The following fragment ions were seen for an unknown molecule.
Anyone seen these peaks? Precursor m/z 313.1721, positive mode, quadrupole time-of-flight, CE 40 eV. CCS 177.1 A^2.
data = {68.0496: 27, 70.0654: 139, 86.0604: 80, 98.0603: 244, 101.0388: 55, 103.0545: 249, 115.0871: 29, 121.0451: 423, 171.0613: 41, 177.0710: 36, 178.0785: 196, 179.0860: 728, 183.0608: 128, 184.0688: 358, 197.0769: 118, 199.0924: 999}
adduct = [M+H]+
formula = C19H21FN2O
groups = amide, secondary amine, benzene ring, pyrrolidine, aryl fluoride
smiles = O=C(NC(Cc1ccccc1)c1ccccc1F)C1CCNC1
name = N-[1-(2-fluorophenyl)-2-phenylethyl]pyrrolidine-3-carboxamide
